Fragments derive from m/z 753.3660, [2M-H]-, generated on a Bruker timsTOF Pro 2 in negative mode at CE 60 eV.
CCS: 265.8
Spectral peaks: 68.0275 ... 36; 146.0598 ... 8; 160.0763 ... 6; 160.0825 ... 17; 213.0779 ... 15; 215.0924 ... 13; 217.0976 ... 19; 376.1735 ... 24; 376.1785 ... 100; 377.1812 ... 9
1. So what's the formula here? C21H23N5O2
2. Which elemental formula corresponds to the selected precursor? C42H45N10O4-
3. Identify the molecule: N-(2,3-dimethylphenyl)-2-(N-methyl-1-{4-[(1H-1,2,4-triazol-1-yl)methyl]phenyl}formamido)acetamide
4. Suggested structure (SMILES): n1cncn1Cc1ccc(C(=O)N(C)CC(=O)Nc2cccc(C)c2C)cc1
